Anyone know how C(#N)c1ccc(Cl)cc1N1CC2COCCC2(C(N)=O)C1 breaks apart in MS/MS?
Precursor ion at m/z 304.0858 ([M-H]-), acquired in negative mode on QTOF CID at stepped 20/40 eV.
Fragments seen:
125.058|27 140.072|281 [C7H10NO2-] 151.007|371 [C7H4ClN2-] 203.052|40 261.078|320 [C14H14ClN2O-] 304.086|1000 [C15H15ClN3O2-]
CCS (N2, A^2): 171.4
